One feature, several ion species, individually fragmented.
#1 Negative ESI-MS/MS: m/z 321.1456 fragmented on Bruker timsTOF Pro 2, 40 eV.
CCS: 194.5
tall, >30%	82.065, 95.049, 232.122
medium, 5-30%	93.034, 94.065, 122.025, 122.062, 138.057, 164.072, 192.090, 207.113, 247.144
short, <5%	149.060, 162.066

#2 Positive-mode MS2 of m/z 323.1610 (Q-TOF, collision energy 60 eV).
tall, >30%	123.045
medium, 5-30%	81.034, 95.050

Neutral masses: 322.1529 from 321.1456 as [M-H]-, 322.1537 from 323.1610 as [M+H]+.
Question: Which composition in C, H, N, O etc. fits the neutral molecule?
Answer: C16H22N2O5
Question: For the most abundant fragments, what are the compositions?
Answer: from the [M-H]- precursor, 247.144 C14H19N2O2-; 164.072 C9H10NO2-; 95.049 C6H7O-; 93.034 C6H5O-; 82.065 C5H8N-
Question: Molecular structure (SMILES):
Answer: Cc1cc(C(=O)N2CCN(C3(C(=O)O)CCOC3)CC2)c(C)o1
